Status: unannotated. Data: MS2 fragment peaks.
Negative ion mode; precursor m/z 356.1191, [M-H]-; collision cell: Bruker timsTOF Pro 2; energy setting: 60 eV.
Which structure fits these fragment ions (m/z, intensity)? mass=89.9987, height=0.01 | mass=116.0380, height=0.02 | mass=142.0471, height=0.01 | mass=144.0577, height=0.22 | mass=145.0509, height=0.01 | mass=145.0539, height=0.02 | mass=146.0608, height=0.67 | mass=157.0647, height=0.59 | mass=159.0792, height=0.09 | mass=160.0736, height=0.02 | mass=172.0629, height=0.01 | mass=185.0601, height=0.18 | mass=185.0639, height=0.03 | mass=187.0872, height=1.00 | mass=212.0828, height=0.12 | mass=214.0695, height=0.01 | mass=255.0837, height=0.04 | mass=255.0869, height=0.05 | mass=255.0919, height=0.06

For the [M-H]- case the neutral comes to 356.1191 + 1.0073 = 357.1264 Da.
76 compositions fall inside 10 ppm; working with C17H19N5O2S (+1.2 ppm; RDBE 11).
MS2 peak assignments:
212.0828 C12H10N3O-, loss of C5H8N2OS
187.0872 C11H11N2O-, loss of C6H7N3OS
The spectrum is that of 3-(2-hydroxy-3,4-dimethylphenyl)-N-[5-(propan-2-yl)-1,3,4-thiadiazol-2-yl]-1H-pyrazole-5-carboxamide, C17H19N5O2S, SMILES c1cc(-c2cc(C(=O)Nc3nnc(C(C)C)s3)[nH]n2)c(O)c(C)c1C.
